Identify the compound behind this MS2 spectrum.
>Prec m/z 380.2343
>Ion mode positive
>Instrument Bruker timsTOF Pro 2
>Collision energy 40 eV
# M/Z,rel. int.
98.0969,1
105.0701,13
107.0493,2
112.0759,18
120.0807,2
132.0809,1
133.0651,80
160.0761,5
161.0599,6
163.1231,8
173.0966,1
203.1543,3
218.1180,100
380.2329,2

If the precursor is [M+H]+, then M = 380.2343 - 1.0073 = 379.2270 Da.
Got 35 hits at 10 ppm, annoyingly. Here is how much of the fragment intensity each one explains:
C20H30FN3O3 -0.3 ppm, 100%
C21H34NO3P -1.6 ppm, 95%
C23H29N3O2 +2.8 ppm, 100%
C20H33N3O2S -6.1 ppm, 100%
Parsimony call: C23H29N3O2 (+2.8 ppm, RDBE 11) beats C20H30FN3O3, which covers the fragments equally but needs more heteroatom kinds.
Taking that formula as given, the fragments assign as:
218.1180 C13H16NO2+, loss of C10H14N2
163.1231 C10H15N2+, loss of C13H15NO2
161.0599 C10H9O2+, loss of C13H21N3
160.0761 C10H10NO+, loss of C13H20N2O
133.0651 C9H9O+, loss of C14H21N3O
112.0759 C6H10NO+, loss of C17H20N2O
105.0701 C8H9+, loss of C15H21N3O2
Substructures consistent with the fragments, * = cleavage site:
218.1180 *C(C)CNC(=O)C1COc2ccccc2C1
163.1231 *N1CCN(c2ccccc2)CC1
161.0599 *C(=O)C1COc2ccccc2C1
133.0651 *C1COc2ccccc2C1
Formula C23H29N3O2 - structure CC(CNC(=O)C1COc2ccccc2C1)N1CCN(c2ccccc2)CC1.
